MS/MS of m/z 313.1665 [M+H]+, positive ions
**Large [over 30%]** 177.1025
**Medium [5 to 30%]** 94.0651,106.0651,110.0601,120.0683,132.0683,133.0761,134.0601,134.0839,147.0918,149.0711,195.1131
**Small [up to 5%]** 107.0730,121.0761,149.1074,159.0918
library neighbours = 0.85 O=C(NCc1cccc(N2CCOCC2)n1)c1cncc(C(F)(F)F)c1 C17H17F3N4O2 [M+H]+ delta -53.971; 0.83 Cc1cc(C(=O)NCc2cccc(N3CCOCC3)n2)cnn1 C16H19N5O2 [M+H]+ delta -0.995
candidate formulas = C9H22ClFN8O (+1.0 ppm), C17H20N4O2 (+1.9 ppm), C15H25N2O3P (-3.4 ppm), C14H24ClF3N2 (+3.9 ppm); 16 CHNOPSFCl formulas within 5 ppm
formula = C17H20N4O2
fragments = 177.1025 C10H13N2O+, 147.0918 C9H11N2+, 134.0839 C8H10N2+, 134.0601 C8H8NO+, 133.0761 C8H9N2+
smiles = Cc1cccc(C(=O)NCc2cccc(N3CCOCC3)n2)n1
instrument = Orbitrap ID-X
collision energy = NCE 45
